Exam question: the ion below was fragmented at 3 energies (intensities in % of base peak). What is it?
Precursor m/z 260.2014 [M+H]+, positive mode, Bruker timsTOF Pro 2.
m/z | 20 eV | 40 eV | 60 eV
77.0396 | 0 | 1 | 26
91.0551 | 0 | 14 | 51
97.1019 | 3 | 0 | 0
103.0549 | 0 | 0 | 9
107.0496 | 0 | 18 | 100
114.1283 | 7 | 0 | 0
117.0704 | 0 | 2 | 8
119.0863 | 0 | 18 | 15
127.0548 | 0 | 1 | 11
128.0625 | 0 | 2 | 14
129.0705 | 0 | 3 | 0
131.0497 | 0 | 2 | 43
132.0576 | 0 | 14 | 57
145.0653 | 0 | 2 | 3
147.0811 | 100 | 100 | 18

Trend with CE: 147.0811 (C10H11O+) dominant early, 107.0496 (C7H7O+) dominant late.
{"fragments": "147.0811 C10H11O+; 132.0576 C9H8O+; 131.0497 C9H7O+; 128.0625 C10H8+; 127.0548 C10H7+; 119.0863 C9H11+; 107.0496 C7H7O+; 91.0551 C7H7+", "formula": "C17H25NO", "smiles": "N(CC1CC(C)(C)C1)C1CCCc2ccc(O)cc21", "name": "8-{[(3,3-dimethylcyclobutyl)methyl]amino}-5,6,7,8-tetrahydronaphthalen-2-ol"}
